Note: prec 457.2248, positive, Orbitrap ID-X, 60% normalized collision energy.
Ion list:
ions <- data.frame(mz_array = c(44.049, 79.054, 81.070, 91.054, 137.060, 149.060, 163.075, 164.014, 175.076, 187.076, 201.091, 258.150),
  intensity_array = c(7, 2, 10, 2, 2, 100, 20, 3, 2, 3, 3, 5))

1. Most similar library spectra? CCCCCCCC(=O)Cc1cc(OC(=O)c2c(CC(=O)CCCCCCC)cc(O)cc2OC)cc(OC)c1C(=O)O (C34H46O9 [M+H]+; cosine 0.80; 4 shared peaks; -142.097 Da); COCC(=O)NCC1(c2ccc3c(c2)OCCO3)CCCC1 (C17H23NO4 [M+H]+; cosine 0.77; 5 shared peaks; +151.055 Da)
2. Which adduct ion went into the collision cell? [M+NH4]+
3. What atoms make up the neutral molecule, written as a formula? C24H26FN3O4
4. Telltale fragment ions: 91.054 = benzyl/tropylium
5. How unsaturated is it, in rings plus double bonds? 13
6. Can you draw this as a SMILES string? CC1c2cc3c(cc2C2(CCCC2)CN1C(=O)Nc1ccc(F)c(C(N)=O)c1)OCCO3
